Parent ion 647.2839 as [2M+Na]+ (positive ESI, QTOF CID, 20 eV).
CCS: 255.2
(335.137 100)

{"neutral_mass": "312.1474", "formula": "C18H20N2O3"}
